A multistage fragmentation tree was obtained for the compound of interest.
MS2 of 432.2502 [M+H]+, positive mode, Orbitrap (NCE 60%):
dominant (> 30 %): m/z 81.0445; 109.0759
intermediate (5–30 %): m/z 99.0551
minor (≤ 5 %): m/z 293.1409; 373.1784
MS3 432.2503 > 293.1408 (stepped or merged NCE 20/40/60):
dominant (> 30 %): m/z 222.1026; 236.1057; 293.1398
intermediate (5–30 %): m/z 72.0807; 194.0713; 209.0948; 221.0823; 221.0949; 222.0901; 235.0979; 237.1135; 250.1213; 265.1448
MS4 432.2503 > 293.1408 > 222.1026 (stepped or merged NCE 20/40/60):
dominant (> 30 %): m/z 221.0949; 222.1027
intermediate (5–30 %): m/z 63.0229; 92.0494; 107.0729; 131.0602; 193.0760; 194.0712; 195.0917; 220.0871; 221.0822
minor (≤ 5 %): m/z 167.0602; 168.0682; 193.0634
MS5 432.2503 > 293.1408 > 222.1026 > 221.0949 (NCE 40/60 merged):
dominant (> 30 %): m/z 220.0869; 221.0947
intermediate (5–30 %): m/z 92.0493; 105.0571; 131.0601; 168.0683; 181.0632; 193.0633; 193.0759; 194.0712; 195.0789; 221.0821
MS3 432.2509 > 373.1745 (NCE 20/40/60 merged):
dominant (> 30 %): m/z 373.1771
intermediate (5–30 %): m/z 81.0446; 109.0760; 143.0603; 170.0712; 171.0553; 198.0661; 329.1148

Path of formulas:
C24H30N7O+ -(C7H13N3)-> C17H17N4O+
C24H30N7O+ -(C3H9N)-> C21H21N6O+
Give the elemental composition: C24H29N7O. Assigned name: CBP/p300-IN-3. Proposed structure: C(C)N(CC)c1ccc(-c2nc3cc(C(=O)NC)ccc3n2Cc2ccn(CC)n2)cn1.
